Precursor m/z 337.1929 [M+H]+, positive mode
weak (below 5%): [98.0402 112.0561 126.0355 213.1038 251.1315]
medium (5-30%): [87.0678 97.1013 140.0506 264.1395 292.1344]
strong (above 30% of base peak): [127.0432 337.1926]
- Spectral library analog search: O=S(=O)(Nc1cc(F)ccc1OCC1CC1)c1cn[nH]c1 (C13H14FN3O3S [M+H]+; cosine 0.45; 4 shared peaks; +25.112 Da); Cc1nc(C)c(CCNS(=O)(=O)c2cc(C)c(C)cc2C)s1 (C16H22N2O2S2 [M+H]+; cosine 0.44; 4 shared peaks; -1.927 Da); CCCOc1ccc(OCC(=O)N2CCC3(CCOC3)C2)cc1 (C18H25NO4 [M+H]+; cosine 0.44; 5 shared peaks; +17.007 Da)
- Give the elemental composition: C18H25FN2O3
- Can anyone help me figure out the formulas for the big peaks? 292.1344 C16H19FNO3+; 127.0432 C6H6FNO+; 97.1013 C7H13+
- SMILES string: c1cc(NC(=O)C2CCCC(C)C2)c(F)cc1OCC(=O)N(C)C
- MS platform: Bruker timsTOF Pro 2
- Energy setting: 20/40/60 eV combined
- Collision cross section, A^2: 192.5
